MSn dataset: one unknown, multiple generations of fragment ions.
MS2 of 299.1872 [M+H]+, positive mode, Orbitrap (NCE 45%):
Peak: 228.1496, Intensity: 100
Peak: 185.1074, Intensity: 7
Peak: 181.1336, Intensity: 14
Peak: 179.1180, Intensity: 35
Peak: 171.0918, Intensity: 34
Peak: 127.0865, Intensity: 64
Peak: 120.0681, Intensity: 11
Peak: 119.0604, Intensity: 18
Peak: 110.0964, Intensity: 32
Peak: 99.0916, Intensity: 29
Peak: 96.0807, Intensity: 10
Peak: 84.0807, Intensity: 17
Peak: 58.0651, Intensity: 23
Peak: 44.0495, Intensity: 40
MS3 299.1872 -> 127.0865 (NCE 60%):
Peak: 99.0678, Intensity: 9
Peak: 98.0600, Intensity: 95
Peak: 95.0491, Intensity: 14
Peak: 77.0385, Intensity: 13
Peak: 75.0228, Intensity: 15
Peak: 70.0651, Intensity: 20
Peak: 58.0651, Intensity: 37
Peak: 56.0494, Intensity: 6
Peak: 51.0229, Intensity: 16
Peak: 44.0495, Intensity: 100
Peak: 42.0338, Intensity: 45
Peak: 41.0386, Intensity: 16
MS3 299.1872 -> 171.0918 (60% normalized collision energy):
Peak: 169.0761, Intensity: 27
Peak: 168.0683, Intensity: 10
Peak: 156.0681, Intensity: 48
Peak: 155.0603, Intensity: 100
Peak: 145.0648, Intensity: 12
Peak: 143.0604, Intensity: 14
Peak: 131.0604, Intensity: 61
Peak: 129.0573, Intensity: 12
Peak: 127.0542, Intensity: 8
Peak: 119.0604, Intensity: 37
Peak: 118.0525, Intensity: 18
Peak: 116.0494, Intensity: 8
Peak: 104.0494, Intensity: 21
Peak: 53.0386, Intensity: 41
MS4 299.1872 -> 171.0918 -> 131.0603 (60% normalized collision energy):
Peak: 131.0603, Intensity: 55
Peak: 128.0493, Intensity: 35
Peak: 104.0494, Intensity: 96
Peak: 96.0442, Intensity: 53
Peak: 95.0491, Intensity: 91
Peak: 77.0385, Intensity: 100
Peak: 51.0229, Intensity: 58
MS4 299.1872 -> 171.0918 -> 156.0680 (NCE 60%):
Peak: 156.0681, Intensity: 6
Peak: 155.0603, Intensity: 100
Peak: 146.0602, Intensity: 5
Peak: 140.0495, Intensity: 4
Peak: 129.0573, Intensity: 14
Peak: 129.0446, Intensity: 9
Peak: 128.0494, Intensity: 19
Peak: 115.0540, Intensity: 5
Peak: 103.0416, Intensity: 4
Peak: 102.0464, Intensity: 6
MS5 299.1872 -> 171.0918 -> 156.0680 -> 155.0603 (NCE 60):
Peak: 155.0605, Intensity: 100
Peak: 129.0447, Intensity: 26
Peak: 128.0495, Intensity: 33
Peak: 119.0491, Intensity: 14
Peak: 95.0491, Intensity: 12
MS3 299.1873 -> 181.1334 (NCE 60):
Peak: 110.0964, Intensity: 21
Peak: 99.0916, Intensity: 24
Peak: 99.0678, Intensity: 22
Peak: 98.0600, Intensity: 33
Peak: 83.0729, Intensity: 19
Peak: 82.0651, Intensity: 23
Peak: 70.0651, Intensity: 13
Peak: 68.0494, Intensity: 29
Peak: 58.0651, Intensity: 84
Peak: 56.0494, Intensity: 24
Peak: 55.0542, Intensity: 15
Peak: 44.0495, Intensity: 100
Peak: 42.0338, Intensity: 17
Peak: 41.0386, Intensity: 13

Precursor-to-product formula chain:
C17H23N4O+ -(C11H12N2)-> C6H11N2O+
C17H23N4O+ -(C6H12N2O)-> C11H11N2+ -(C3H4)-> C8H7N2+
C17H23N4O+ -(C6H12N2O)-> C11H11N2+ -(CH3)-> C10H8N2+ -(H)-> C10H7N2+
C17H23N4O+ -(C7H6N2)-> C10H17N2O+
Q: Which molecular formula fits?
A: C17H22N4O
Q: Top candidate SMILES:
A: CN1CCC(N2CCC(c3c[nH]c4ncccc34)CC2)C1=O
